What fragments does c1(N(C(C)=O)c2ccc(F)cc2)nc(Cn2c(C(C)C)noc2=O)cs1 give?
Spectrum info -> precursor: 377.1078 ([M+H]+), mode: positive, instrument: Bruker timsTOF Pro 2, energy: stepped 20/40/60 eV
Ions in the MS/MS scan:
strong (>30%): 207.040 335.099
medium (5-30%): 163.067 167.008 249.050 377.108
weak (<5%): 136.056 168.015 174.060 180.029
